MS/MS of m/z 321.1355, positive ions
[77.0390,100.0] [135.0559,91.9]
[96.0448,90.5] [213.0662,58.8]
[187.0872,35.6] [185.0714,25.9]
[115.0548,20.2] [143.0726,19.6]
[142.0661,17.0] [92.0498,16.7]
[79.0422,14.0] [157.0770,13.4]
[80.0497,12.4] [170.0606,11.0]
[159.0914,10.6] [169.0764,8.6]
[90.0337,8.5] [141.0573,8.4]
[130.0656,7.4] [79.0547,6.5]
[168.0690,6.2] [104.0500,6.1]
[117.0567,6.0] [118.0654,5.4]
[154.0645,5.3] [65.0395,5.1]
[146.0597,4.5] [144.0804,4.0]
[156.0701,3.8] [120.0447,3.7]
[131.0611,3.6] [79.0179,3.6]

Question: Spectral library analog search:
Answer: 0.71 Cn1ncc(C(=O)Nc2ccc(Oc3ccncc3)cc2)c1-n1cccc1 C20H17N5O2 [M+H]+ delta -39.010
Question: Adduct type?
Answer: [M+H]+
Question: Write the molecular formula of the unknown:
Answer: C18H16N4O2
Question: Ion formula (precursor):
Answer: C18H17N4O2+
Question: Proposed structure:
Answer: O=C(Nc1cccc(Oc2ccncc2)c1)c1cc(C2CC2)[nH]n1
Question: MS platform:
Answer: Bruker timsTOF Pro 2
Question: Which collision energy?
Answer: 60 eV
Question: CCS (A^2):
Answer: 187.9
